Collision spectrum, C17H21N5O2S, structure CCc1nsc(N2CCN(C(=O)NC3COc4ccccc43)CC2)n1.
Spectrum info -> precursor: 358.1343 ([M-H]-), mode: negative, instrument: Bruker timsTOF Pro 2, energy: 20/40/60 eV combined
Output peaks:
197.0883 | 100 (C8H13N4S-); 197.0839 | 26; 192.0513 | 2; 110.0705 | 31 (C5H8N3-); 94.0599 | 2
